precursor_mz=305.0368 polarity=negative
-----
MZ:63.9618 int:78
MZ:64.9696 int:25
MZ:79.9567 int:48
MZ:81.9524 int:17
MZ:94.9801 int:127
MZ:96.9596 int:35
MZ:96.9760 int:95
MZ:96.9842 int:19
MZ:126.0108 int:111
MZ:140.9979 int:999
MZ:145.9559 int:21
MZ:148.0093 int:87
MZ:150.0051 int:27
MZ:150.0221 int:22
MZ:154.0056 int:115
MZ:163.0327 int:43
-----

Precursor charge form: [M-H]-
neutral_monoisotopic_mass: 306.0441
Neutral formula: C11H15ClN2O4S
Tentative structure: COc1ccc(Cl)cc1NS(=O)(=O)N1CCOCC1
Instrument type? Orbitrap ID-X
CE: 60% (normalized)
